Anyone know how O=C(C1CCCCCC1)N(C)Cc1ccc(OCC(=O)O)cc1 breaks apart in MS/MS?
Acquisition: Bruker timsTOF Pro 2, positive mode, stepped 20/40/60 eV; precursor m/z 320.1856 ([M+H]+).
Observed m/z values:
peaks = [
    (320.1858, 7, "C18H26NO4+"),
    (165.0552, 100, "C9H9O3+"),
    (156.1386, 2, "C9H18NO+"),
    (107.0496, 96, "C7H7O+"),
    (77.0391, 6, "C6H5+")
]
Ion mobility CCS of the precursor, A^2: 181.2
